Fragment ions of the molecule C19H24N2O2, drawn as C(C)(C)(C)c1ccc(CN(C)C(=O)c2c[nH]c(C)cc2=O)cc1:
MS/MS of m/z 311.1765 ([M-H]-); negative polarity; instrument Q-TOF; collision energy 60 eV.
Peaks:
TALL (30-100%)	107.0376 [C6H5NO-]
MEDIUM (5-30%)	79.0425 [C5H5N-],108.0454 [C6H6NO-],135.0326 [C7H5NO2-],136.0421 [C7H6NO2-],262.1136 [C17H14N2O-],263.1196 [C17H15N2O-],295.1452 [C18H19N2O2-]
SHORT (0-5%)	150.0574 [C8H8NO2-],156.0812,163.0518 [C8H7N2O2-],198.0935
CCS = 252.8
